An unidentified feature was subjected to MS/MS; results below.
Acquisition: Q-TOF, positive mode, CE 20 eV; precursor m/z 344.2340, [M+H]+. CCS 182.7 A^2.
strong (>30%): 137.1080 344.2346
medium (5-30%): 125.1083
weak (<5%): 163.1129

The [M+H]+ assignment implies a neutral mass of 344.2340 - 1.0073 = 343.2267 Da.
Taking C20H29N3O2 from the 21 candidates at 10 ppm (+2.2 ppm error, RDBE 8).
How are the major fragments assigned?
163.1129 C11H15O+, loss of C9H15N3O
137.1080 C8H13N2+, loss of C12H17NO2
125.1083 C7H13N2+, loss of C13H17NO2
Thus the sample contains N-[(1-ethyl-3,5-dimethyl-1H-pyrazol-4-yl)methyl]-3-(2-methoxyphenyl)-2,2-dimethylpropanamide (C20H29N3O2), drawn as CCn1nc(C)c(CNC(=O)C(C)(C)Cc2ccccc2OC)c1C.
